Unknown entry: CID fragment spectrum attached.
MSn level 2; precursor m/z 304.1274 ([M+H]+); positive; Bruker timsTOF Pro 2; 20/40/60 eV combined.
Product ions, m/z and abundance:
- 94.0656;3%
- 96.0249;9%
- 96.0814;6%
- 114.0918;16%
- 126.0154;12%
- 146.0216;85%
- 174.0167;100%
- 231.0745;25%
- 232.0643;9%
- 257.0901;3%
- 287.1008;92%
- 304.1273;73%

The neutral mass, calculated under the [M+H]+ assumption, is 304.1274 - 1.0073 = 303.1201 Da.
Entry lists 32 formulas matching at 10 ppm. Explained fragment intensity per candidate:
C8H22FN5O2S2 +0.8 ppm, 92%
C8H22N3O7P +1.9 ppm, 90%
C13H16F3N3O2 +2.2 ppm, 96%
C11H21N5OS2 +4.5 ppm, 69%
Fragment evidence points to C13H16F3N3O2; deviation +2.2 ppm, 6 rings plus double bonds.
Subformula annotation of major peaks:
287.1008 C13H14F3N2O2+, loss of ammonia (H3N)
231.0745 C10H10F3N2O+, loss of C3H7NO
174.0167 C7H3F3NO+, loss of C6H14N2O
146.0216 C6H3F3N+, loss of C7H14N2O2
114.0918 C6H12NO+, loss of C7H5F3N2O
Substructure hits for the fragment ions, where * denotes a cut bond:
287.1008 *CC1CN(C(=O)c2ccc(C(F)(F)F)nc2)CCCO1
174.0167 *C(=O)c1ccc(C(F)(F)F)nc1
146.0216 *c1ccc(C(F)(F)F)nc1
The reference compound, NCC1CN(C(=O)c2ccc(C(F)(F)F)nc2)CCCO1, has the formula C13H16F3N3O2.
